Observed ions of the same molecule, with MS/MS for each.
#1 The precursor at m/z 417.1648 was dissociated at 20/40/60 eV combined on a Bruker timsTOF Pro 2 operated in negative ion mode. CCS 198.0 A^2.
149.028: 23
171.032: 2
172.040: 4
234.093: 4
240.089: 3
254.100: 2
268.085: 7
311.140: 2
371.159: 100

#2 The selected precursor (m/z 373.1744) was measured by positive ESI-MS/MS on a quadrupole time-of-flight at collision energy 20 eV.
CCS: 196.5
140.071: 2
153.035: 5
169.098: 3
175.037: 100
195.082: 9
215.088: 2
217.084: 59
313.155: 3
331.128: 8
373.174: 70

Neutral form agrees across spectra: 372.1666 from 417.1648 as [M+HCOO]-, 372.1671 from 373.1744 as [M+H]+.
Q: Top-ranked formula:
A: C18H23F3N2O3
Q: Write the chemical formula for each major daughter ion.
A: from the [M+H]+ precursor, 331.128 C15H18F3N2O3+, 313.155 C18H21N2O3+, 217.084 C11H12F3O+, 175.037 C8H6F3O+
Q: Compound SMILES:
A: CC(C)Oc1ccc(CNC(=O)CC2CCCC(=O)N2)c(C(F)(F)F)c1
